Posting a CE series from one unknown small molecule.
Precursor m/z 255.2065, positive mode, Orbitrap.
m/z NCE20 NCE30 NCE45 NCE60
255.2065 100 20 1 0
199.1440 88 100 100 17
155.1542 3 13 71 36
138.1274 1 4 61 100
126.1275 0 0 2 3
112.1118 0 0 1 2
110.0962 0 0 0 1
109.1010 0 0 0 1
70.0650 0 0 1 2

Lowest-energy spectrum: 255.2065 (C14H27N2O2+) on top. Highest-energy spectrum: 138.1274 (C9H16N+) on top.
Adduct	[M+H]+
Fragments	199.1440 C10H19N2O2+, 155.1542 C9H19N2+, 138.1274 C9H16N+
Formula	C14H26N2O2
Smiles	CC(C)(C)OC(=O)N1CCC2(CCNCC2)CC1
